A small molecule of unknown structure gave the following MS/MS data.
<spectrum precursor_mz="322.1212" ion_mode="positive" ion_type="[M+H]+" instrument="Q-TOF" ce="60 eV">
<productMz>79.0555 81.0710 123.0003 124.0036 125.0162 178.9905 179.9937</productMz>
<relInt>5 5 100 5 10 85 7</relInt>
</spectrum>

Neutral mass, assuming [M+H]+: 322.1212 - 1.0073 = 321.1139 Da.
Accurate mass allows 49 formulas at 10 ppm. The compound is C17H20ClNO3 (+2.3 ppm, 8 rings plus double bonds).
Subformula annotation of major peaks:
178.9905 C9H4ClO2+, loss of C8H17NO
125.0162 C7H6Cl+, loss of C10H15NO3; chlorobenzyl
123.0003 C7H4Cl+, loss of C10H17NO3
81.0710 C6H9+, loss of C11H12ClNO3
79.0555 C6H7+, loss of C11H14ClNO3
Substructures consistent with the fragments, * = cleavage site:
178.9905 *C(=O)c1cc2cc(Cl)ccc2o1
81.0710 *C1CCCC(*)C1
79.0555 *C1CCCC(*)C1
Our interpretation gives 5-chloro-N-{[(1S,3R)-3-(hydroxymethyl)cyclohexyl]methyl}-1-benzofuran-2-carboxamide (C17H20ClNO3): O=C(NCC1CCCC(CO)C1)c1cc2cc(Cl)ccc2o1
